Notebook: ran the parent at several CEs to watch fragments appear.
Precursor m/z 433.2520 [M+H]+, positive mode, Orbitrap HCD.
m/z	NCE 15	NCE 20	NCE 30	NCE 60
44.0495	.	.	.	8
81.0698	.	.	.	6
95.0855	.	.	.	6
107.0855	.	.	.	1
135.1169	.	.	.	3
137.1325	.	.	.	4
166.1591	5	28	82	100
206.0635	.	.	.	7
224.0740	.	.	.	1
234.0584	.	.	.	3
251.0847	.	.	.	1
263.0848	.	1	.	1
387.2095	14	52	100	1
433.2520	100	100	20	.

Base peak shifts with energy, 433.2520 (C24H37N2O3S+) first, then 166.1591 (C11H20N+) at the top of the ramp.
formula: C24H36N2O3S
smiles: CCOC(=O)c1c(NC(=O)CN2CC3(C)CC2CC(C)(C)C3)sc2c1CCC(C)C2
